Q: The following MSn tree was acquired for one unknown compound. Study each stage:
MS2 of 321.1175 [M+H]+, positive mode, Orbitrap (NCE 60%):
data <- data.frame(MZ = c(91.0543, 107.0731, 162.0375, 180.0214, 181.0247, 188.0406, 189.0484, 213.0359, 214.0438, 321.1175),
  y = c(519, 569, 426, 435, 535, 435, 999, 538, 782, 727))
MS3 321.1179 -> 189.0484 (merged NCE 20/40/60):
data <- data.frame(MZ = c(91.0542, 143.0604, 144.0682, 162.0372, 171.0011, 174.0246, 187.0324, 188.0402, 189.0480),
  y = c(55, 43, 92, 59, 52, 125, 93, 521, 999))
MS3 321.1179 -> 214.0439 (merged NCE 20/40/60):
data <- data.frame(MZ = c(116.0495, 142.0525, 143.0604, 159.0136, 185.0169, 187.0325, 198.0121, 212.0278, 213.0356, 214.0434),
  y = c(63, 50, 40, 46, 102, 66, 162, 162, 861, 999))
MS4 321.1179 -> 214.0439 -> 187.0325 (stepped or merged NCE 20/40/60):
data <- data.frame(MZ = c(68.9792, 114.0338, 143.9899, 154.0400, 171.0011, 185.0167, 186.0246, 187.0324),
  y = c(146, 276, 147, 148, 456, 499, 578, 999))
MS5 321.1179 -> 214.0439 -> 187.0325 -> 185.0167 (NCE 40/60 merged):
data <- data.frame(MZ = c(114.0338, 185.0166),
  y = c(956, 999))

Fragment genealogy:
C18H17N4S+ -(C7H9N)-> C11H8N3S+ -(CHN)-> C10H7N2S+ -(H2)-> C10H5N2S+
- Composition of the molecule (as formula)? C18H16N4S
- Give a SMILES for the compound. Cc1cccc(Nc2ncnc3c2sc2c(C)cc(C)nc23)c1
